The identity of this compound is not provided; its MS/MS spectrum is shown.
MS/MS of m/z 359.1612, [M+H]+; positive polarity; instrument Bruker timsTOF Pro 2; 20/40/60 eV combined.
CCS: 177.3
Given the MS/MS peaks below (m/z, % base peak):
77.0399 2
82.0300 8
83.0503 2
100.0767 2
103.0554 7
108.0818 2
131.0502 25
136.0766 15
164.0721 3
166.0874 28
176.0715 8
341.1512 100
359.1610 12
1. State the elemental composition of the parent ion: C19H23N2O5+
2. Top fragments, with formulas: 341.1512 C19H21N2O4+; 176.0715 C10H10NO2+; 166.0874 C9H12NO2+; 136.0766 C8H10NO+; 131.0502 C9H7O+
3. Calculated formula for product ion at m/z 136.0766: C8H10NO+
4. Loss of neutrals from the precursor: H2O (water) to 341.1512
5. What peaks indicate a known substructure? 77.0399 = phenyl
6. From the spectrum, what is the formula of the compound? C19H22N2O5
7. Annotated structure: Cc1cc(C2(NC(=O)CCc3ccc(C(=O)O)cc3)CCOCC2)on1
